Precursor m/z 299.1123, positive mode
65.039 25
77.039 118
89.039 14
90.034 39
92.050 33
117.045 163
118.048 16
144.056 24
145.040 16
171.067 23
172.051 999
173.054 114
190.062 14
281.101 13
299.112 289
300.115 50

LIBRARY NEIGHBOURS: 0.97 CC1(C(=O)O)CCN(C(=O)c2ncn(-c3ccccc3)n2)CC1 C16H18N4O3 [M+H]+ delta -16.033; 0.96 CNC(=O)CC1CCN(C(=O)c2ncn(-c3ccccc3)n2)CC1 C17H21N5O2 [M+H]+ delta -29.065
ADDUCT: [M+H]+
NEUTRAL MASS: 298.1041
FORMULA: C13H13F3N4O
PRECURSOR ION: C13H14F3N4O+
FRAGMENTS: 172.051 C9H6N3O+, 77.039 C6H5+
DIAGNOSTIC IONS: 77.039 = phenyl
SMILES: CCC(NC(=O)c1ncn(-c2ccccc2)n1)C(F)(F)F
NAME: 1-phenyl-N-(1,1,1-trifluorobutan-2-yl)-1H-1,2,4-triazole-3-carboxamide
INSTRUMENT: Bruker timsTOF Pro 2
COLLISION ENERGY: 20/40/60 eV combined
CCS: 169.1
